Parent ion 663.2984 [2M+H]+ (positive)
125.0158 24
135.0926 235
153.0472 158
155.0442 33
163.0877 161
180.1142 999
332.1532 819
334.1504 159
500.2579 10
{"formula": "C18H22ClN3O", "fragments": "332.1532 C18H23ClN3O+, 153.0472 C9H10Cl+", "rdbe": "9", "smiles": "CC(C)(NC(=O)Cc1n[nH]c2c1CCCC2)c1cccc(Cl)c1", "name": "N-[2-(3-chlorophenyl)propan-2-yl]-2-(4,5,6,7-tetrahydro-1H-indazol-3-yl)acetamide", "instrument": "Bruker timsTOF Pro 2", "collision_energy": "20/40/60 eV combined", "ccs": "245.9"}
